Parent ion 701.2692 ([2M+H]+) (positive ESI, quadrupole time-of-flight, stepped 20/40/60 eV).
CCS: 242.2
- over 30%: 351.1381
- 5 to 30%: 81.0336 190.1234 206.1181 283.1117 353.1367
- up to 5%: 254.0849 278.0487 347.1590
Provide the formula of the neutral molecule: C17H22N2O4S. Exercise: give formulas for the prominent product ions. 278.0487 C13H12NO4S+; 190.1234 C12H16NO+; 81.0336 C5H5O+. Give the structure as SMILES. CCN(CC)C(=O)c1cc(S(=O)(=O)NCc2ccco2)ccc1C. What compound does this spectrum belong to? N,N-diethyl-5-{[(furan-2-yl)methyl]sulfamoyl}-2-methylbenzamide.
